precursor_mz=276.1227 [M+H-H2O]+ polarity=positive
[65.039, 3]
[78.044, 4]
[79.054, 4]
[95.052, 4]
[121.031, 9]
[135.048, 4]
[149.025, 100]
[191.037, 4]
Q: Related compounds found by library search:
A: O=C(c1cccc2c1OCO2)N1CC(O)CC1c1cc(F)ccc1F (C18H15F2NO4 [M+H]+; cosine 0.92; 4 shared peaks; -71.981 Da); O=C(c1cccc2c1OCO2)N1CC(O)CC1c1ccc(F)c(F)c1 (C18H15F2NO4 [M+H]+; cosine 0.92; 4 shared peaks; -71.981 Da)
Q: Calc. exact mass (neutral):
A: 293.1263
Q: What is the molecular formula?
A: C15H19NO5
Q: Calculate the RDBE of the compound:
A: 7
Q: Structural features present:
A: carboxylic acid; amide; benzene ring
Q: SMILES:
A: CC(C)CN(CCC(=O)O)C(=O)c1cccc2c1OCO2
Q: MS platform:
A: Bruker timsTOF Pro 2
Q: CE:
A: 40 eV
Q: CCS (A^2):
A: 158.6
